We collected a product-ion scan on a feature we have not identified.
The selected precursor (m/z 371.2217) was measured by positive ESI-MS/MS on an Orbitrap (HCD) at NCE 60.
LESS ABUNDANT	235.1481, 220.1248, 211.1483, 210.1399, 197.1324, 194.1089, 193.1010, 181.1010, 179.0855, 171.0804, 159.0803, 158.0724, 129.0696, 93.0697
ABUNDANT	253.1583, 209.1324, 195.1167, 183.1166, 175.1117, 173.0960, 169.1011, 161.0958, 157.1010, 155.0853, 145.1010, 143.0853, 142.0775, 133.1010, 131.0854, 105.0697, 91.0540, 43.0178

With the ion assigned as [M+H]+, the free molecule has mass 371.2217 - 1.0073 = 370.2144.
Against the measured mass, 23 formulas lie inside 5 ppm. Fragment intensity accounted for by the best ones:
C23H30O4 0.0 ppm, 100%
C17H31N4O3P +2.8 ppm, 69%
C16H27FN6O3 +4.2 ppm, 69%
C23H30O4 is favoured by the fragmentation data (0.0 ppm; RDBE 9).
Reading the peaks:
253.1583 C18H21O+, loss of C5H10O3
209.1324 C16H17+, loss of C7H14O4
195.1167 C15H15+, loss of C8H16O4
173.0960 C12H13O+, loss of C11H18O3
133.1010 C10H13+, loss of C13H18O4
131.0854 C10H11+, loss of C13H20O4
43.0178 C2H3O+, loss of C21H28O3
Identification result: Nomegestrol acetate (C23H30O4) with SMILES CC(=O)OC1(C(C)=O)CCC2C3C=C(C)C4=CC(=O)CCC4C3CCC21C.
Any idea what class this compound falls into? Lipids and lipid-like molecules > Steroids and steroid derivatives > Pregnane steroids
